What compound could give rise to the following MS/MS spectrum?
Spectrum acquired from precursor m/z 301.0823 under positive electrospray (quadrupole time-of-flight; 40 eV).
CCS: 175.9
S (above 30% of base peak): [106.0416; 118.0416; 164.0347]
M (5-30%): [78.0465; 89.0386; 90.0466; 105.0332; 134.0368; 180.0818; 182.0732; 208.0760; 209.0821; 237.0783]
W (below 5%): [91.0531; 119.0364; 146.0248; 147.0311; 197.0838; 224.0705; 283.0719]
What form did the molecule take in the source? [M+H]+
Molecular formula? C15H12N2O5
SMILES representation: Cc1cc(C(=O)Nc2cccc(C(=O)O)c2)ccc1[N+](=O)[O-]
